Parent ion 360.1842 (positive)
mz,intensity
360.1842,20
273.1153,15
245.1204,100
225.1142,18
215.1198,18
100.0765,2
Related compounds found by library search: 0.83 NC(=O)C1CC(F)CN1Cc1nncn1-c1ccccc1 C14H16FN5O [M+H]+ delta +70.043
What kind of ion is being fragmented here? [M+H]+
Neutral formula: C18H22FN5O2
What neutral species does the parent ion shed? C4H9NO (morpholine) to 273.1153
What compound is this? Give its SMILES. O=C(C1CC(F)CN1Cc1nncn1-c1ccccc1)N1CCOCC1
Identity: 4-[(2S,4R)-4-fluoro-1-[(4-phenyl-4H-1,2,4-triazol-3-yl)methyl]pyrrolidine-2-carbonyl]morpholine
Instrument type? Bruker timsTOF Pro 2
Which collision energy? 20 eV
Collision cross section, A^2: 186.3
